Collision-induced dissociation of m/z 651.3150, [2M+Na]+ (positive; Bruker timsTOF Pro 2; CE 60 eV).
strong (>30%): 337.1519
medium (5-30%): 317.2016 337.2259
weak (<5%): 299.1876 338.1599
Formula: C18H22N2O3. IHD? 9.
